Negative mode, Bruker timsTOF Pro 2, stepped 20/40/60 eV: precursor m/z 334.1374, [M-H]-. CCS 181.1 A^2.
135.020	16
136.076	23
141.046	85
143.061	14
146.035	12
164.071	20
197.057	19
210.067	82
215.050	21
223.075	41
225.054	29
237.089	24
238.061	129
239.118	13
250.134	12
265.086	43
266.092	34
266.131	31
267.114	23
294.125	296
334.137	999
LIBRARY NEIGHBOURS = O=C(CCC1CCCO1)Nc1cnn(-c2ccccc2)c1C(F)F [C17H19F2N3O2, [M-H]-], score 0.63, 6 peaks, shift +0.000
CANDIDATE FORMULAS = C17H19F2N3O2 (+0.4 ppm), C12H22F5N3S (-2.3 ppm), C14H20F3N3O3 (-3.0 ppm), C23H17N3 (+7.2 ppm), C13H25ClF3NO3 (-8.4 ppm); 44 CHNOPSFCl formulas within 10 ppm
FORMULA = C17H19F2N3O2
PRECURSOR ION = C17H18F2N3O2-
RDBE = 9
SMILES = CCC1CCC(C(=O)Nc2cnn(-c3ccccc3)c2C(F)F)O1
